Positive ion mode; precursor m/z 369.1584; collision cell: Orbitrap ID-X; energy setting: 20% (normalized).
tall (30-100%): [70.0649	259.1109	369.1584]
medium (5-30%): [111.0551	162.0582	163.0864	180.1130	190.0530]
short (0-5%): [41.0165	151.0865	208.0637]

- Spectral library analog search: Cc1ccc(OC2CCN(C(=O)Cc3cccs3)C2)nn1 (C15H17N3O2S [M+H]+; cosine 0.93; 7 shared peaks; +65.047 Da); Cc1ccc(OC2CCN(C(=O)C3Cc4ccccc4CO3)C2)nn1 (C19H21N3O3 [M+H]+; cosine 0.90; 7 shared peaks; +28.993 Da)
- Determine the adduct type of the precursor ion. [M+H]+
- Which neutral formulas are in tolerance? C19H21ClN6 (-1.4 ppm), C15H28O8S (+1.7 ppm), C17H25FN4S2 (+1.8 ppm), C16H24N4O4S (-1.9 ppm), C24H20N2O2 (-3.7 ppm); 37 CHNOPSFCl formulas within 5 ppm
- Proposed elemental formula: C16H24N4O4S
- What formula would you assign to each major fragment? 259.1109 C11H19N2O3S+, 190.0530 C7H12NO3S+, 180.1130 C9H14N3O+, 163.0864 C9H11N2O+, 162.0582 C6H12NO2S+, 111.0551 C5H7N2O+, 70.0649 C4H8N+
- Which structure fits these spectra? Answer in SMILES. Cc1ccc(OC2CCN(C(=O)C3CCN(S(C)(=O)=O)CC3)C2)nn1
